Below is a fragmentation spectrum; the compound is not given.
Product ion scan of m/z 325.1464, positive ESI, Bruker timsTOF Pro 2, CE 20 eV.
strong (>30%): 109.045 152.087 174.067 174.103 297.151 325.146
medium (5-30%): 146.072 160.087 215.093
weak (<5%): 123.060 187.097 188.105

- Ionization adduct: [M+H]+
- Top-ranked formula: C18H17FN4O
- SMILES: Cc1ccnc(N2CCN(Cc3cccc(F)c3)C(=O)C2)c1C#N
